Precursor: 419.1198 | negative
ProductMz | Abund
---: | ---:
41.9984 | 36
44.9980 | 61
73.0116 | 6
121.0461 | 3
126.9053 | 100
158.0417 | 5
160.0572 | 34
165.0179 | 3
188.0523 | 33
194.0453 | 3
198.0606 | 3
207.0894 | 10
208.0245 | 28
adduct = [M+HCOO]-
neutral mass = 374.1213
formula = C18H19FN4O2S
precursor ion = C19H20FN4O4S-
fragments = 208.0245 C10H7FNOS-; 41.9984 CNO-
groups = amide; benzene ring; pyrazole; thiazole; aryl fluoride
smiles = CCc1nn(C)cc1NC(=O)Cn1c(-c2ccc(F)cc2)c(C)sc1=O
instrument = Orbitrap ID-X
collision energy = NCE 60%
